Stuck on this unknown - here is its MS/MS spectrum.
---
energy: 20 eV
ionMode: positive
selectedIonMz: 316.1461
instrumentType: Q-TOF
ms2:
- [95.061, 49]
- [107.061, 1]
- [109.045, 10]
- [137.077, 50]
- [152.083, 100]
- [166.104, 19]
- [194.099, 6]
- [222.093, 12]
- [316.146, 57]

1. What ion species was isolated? [M+H]+
2. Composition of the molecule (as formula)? C17H18FN3O2
3. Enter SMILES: CCC(C(=O)NCC(=O)Nc1cccnc1)c1ccc(F)cc1
